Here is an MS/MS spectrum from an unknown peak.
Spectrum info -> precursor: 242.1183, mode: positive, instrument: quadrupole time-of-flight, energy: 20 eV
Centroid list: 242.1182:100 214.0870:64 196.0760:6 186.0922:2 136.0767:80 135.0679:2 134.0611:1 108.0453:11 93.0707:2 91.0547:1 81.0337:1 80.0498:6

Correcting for [M+H-H2O]+, the parent compound comes out at 242.1183 + 17.0033 = 259.1216 Da.
Tolerance 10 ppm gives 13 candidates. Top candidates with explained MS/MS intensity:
C15H17NO3 +2.9 ppm, 100%
C10H18ClN5O +6.2 ppm, 100%
C9H18N5O2P +6.9 ppm, 100%
Tie-break: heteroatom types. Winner C15H17NO3 (+2.9 ppm, RDBE 8); runner-up C10H18ClN5O needs more element kinds.
Observed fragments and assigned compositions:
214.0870 C13H12NO2+, loss of ethylene (C2H4)
196.0760 C13H10NO+, loss of ethanol (C2H6O)
136.0767 C8H10NO+, loss of C7H6O
108.0453 C6H6NO+, loss of C9H10O
80.0498 C5H6N+, loss of C10H10O2
Substructure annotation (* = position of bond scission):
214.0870 *c1cccc(COc2ccccc2CO)n1
196.0760 *Cc1ccccc1OCc1cccc(*)n1
136.0767 *Cc1cccc(OCC)n1
80.0498 *c1cccc(*)n1
The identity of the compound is CCOc1cccc(COc2ccccc2CO)n1, formula C15H17NO3.
